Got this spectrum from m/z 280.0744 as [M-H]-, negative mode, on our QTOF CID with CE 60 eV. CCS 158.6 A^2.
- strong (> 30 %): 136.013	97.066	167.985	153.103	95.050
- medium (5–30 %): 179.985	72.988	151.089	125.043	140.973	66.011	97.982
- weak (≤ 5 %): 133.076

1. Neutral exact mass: 281.0810
2. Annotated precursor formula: C10H13F3N3OS-
3. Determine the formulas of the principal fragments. 167.985 C3HF3N3S-, 97.066 C6H9O-, 95.050 C6H7O-
4. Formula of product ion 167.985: C3HF3N3S-
5. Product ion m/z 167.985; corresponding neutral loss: C7H12O
6. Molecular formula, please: C10H14F3N3OS
7. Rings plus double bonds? 4
8. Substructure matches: alcohol; trifluoromethyl
9. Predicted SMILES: OC1CCCCC1CNc1nc(C(F)(F)F)ns1
10. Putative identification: 2-({[3-(trifluoromethyl)-1,2,4-thiadiazol-5-yl]amino}methyl)cyclohexan-1-ol
